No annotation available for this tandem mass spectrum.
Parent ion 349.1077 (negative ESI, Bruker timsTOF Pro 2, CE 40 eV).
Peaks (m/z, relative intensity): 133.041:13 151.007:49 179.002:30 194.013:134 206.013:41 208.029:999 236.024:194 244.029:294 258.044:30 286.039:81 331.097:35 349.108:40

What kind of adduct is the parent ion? [M-H]-. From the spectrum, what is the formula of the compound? C16H19ClN4O3. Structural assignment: CN(C)C(=O)CC1CN(c2nc(O)c3ccc(Cl)cc3n2)CC1O.
